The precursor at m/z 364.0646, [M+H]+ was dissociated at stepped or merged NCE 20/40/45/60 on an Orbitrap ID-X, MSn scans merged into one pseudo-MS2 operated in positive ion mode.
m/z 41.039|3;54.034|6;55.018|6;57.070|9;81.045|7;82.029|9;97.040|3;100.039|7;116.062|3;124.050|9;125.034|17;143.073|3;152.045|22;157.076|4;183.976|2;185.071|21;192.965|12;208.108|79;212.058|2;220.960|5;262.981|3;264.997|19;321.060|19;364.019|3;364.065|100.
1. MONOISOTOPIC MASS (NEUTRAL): 363.0582
2. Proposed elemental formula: C16H18BrN3O2
3. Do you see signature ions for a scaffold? 57.070 = butyl cation
4. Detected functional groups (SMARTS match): lactam, urea, benzene ring, aryl bromide
5. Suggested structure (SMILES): CC(C)CN1CC2=C(C1=O)C(c1ccc(Br)cc1)NC(=O)N2
